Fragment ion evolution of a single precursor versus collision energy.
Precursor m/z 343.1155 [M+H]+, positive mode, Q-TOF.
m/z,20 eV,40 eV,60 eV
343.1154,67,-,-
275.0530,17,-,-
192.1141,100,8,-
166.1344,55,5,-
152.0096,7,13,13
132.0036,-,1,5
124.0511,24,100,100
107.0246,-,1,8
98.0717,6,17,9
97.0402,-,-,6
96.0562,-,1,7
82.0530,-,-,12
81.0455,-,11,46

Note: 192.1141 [C10H14N3O+] is the top peak at low CE, replaced by 124.0511 [C5H6N3O+] once the energy is high.
{"fragments": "275.0530 C8H9F2N6OS+; 192.1141 C10H14N3O+; 166.1344 C9H16N3+; 152.0096 C3H4F2N3S+; 124.0511 C5H6N3O+; 98.0717 C4H8N3+; 82.0530 C4H6N2+", "formula": "C13H16F2N6OS", "smiles": "Cc1c(NC(=O)Nc2nnc(C(F)F)s2)cnn1C1CCCC1"}
